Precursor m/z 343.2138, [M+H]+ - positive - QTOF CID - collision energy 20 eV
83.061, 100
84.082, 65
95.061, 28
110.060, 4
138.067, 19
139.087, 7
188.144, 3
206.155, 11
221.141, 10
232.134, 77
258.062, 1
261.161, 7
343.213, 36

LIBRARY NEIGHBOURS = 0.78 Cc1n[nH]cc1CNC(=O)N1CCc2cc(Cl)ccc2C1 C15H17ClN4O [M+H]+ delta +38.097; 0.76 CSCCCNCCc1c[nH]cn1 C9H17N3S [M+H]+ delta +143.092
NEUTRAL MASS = 342.2056
CANDIDATE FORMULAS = C16H27FN4O3 (-0.6 ppm), C19H26N4O2 (+2.8 ppm), C15H32ClFN2O3 (-5.9 ppm), C14H26F4N4O (+6.6 ppm), C16H27F5N2 (-8.5 ppm); 33 CHNOPSFCl formulas within 10 ppm
FORMULA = C19H26N4O2
FRAGMENTS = 232.134 C14H18NO2+, 138.067 C6H8N3O+, 95.061 C5H7N2+, 84.082 C5H10N+, 83.061 C4H7N2+
DIAGNOSTIC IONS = 84.082 = tetrahydropyridinium (piperidine type)
RDBE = 9
SMILES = Cc1cccc(C)c1OC1CCN(C(=O)NCc2cnn(C)c2)CC1
